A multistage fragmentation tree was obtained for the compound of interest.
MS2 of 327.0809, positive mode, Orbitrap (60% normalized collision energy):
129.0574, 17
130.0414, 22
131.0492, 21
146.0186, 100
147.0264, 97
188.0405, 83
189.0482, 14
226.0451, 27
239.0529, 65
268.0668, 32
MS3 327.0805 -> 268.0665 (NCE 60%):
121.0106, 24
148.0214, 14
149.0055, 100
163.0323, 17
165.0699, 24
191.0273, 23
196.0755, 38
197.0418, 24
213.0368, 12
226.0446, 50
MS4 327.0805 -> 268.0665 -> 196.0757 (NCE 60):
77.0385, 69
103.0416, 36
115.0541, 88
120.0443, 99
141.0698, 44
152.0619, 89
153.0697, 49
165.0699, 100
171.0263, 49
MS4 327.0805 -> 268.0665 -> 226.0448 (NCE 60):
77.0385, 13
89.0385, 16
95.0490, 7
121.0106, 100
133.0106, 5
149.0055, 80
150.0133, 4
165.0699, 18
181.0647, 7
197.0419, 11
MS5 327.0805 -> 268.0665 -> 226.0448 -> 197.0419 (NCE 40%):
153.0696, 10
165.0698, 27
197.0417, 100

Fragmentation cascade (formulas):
C17H15N2O3S+ -(C2H3O2)-> C15H12N2OS+ -(CH2N2)-> C14H10OS+ -(CHO)-> C13H9S+
Which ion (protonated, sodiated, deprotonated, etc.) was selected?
[M+H]+
Predicted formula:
C17H14N2O3S
In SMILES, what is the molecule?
c1(-c2ccc(Oc3ccccc3)cc2)nc(N)sc1CC(=O)O
